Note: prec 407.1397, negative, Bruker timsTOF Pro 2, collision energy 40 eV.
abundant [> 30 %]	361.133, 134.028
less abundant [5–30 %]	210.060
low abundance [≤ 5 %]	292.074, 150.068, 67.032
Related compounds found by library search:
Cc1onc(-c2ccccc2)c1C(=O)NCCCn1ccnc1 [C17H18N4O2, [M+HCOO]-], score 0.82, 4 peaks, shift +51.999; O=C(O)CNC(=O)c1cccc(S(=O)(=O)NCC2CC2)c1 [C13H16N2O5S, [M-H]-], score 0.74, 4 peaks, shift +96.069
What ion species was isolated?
[M+HCOO]-
From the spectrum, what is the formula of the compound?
C17H22N4O3S
Annotated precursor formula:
C18H23N4O5S-
Sum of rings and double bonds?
9
Functional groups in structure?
amide, sulfonamide, benzene ring, pyrrolidine, imidazole
Proposed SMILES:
O=C(NCCCn1ccnc1)c1cccc(S(=O)(=O)N2CCCC2)c1
